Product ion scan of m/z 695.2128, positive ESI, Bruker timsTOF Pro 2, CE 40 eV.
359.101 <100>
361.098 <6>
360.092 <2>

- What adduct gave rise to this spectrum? [2M+Na]+
- Anyone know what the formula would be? C14H19F3N2O2S
- Double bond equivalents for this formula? 5
